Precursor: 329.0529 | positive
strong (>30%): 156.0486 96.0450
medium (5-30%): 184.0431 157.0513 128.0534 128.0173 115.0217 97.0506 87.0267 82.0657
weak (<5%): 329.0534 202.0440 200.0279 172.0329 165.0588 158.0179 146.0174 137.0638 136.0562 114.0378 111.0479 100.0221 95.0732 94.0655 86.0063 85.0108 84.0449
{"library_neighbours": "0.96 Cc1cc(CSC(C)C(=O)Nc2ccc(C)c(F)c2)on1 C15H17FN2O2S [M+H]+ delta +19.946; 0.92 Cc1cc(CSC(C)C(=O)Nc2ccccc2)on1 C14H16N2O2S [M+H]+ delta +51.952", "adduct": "[M+H]+", "candidate_formulas": "C9H17ClF3O5P (+0.6 ppm), C14H14ClFN2O2S (+2.3 ppm), C16H15Cl2FO2 (+7.0 ppm), C11H15ClF6S (-9.4 ppm), C12H13ClF4N2S (+9.8 ppm); 106 CHNOPSFCl formulas within 10 ppm", "formula": "C14H14ClFN2O2S", "precursor_ion": "C14H15ClFN2O2S+", "smiles": "c1(C)cc(CSC(C)C(=O)Nc2ccc(F)cc2Cl)on1", "instrument": "Bruker timsTOF Pro 2", "collision_energy": "stepped 20/40/60 eV", "ccs": "166.5"}
